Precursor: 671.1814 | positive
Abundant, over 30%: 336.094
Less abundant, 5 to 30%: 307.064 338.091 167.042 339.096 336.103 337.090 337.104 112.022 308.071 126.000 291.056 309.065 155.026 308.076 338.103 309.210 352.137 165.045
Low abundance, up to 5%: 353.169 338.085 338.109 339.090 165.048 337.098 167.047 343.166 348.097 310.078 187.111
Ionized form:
[2M+H]+
Mass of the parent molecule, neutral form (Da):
335.0859
Give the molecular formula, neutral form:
C16H18ClN3OS
Report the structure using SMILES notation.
NCCc1nc(C(=O)N2CCCC2c2ccccc2Cl)cs1
Instrument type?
Bruker timsTOF Pro 2
Collision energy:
stepped 20/40/60 eV
CCS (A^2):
247.3
